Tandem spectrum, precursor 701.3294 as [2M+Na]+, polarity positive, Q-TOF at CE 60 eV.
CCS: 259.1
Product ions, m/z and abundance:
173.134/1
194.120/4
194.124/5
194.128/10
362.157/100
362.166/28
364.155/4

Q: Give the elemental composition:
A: C18H21N5O2
Q: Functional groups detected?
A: tertiary amine; benzene ring; morpholine; pyrazole
Q: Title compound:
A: 2-[(4-methyl-1H-pyrazol-1-yl)methyl]-4-[(5-phenyl-1,3,4-oxadiazol-2-yl)methyl]morpholine
Q: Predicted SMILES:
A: c1(CN2CCOC(Cn3cc(C)cn3)C2)nnc(-c2ccccc2)o1
